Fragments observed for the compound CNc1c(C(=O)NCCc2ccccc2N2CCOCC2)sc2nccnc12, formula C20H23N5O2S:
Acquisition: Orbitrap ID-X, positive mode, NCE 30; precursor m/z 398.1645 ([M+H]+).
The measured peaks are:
Major, > 30 %: 192.0228 [C8H6N3OS+] / 233.1288 [C13H17N2O2+]
Moderate, 5–30 %: 190.1228 [C12H16NO+] / 207.1495 [C12H19N2O+]
Minor, ≤ 5 %: 166.0436 [C7H8N3S+]
